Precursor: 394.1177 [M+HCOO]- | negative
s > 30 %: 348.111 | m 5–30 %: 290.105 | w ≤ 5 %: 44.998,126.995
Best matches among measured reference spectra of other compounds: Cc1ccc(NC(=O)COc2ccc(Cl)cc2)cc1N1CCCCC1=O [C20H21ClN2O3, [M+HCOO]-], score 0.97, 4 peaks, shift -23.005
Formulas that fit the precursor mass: C17H20ClN3O3 (+0.5 ppm), C14H21ClFN3O4 (-2.8 ppm), C13H24ClF3NO2P (+2.8 ppm), C13H21F2N5S2 (-3.3 ppm), C11H20F4N3O3P (+4.7 ppm); 37 CHNOPSFCl formulas within 5 ppm
Formula: C17H20ClN3O3
In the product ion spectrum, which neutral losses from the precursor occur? CH2O2 (formic acid from the adduct) to 348.111
RDB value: 9
Candidate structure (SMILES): O=C(COc1ccc(Cl)cc1)Nc1cnn(CC2CCOCC2)c1
Instrument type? Orbitrap ID-X
Collision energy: 20% (normalized)
